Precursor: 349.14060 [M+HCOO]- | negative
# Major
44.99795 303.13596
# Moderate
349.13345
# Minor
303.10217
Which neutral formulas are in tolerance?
C16H20N2O4 (+0.3 ppm), C8H22ClFN6O3 (-0.6 ppm), C13H24ClF3O2 (+2.3 ppm), C19H19F3 (-4.9 ppm); 16 CHNOPSFCl formulas within 5 ppm
Elemental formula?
C16H20N2O4
Precursor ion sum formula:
C17H21N2O6-
Resolved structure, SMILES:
Cc1occc1C(=O)NCCCCNC(=O)c1ccoc1C
Which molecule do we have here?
2-methyl-N-{4-[(2-methyl-3-furoyl)amino]butyl}-3-furamide
MS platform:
Orbitrap ID-X
Which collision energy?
15% (normalized)
